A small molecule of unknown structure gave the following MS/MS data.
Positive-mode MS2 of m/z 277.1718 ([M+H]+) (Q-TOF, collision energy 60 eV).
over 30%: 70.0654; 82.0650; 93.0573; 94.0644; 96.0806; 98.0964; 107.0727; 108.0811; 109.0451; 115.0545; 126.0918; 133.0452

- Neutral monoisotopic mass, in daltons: 276.1638
- Precursor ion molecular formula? C16H22FN2O+
- MS2 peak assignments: 133.0452 C9H6F+, 115.0545 C9H7+, 109.0451 C7H6F+, 108.0811 C7H10N+, 98.0964 C6H12N+, 96.0806 C6H10N+, 93.0573 C6H7N+, 70.0654 C4H8N+
- Which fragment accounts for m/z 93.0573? C6H7N+
- m/z 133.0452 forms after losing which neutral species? C7H16N2O
- Are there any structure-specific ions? 109.0451 = fluorobenzyl
- Deduce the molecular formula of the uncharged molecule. C16H21FN2O
- What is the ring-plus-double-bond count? 7
- What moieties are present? amide, tertiary amine, benzene ring, piperidine, aryl fluoride
- Structure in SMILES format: CN1CCC(C(=O)NC2CC2c2cccc(F)c2)CC1
- What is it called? N-[(1R,2S)-2-(3-fluorophenyl)cyclopropyl]-1-methylpiperidine-4-carboxamide
